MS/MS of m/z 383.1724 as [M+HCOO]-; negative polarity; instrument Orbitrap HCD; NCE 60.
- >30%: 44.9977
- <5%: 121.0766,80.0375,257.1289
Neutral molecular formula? C19H22N4O2
What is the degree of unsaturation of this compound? 11
Canonical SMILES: O=C(NCc1ccc(N2CCCC2=O)cc1)C1CCn2cncc2C1
